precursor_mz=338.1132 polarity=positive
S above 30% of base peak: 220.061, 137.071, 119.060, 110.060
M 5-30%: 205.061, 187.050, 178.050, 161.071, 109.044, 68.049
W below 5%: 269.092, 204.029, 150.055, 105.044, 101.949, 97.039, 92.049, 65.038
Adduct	[M+H]+
Candidate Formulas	C16H17F2N3OS (-0.3 ppm), C18H15N3O4 (-1.0 ppm), C12H24N3O2PS2 (+3.5 ppm), C11H20FN5O2S2 (+5.0 ppm); 34 CHNOPSFCl formulas within 5 ppm
Formula	C18H15N3O4
Fragments	187.050 C10H7N2O2+; 119.060 C7H7N2+; 110.060 C6H8NO+
Smiles	Cc1ccc2ncc(C(=O)Nc3ccc4c(c3)OCCO4)c(=O)n2c1
Instrument	Orbitrap ID-X
Collision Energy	60% (normalized)
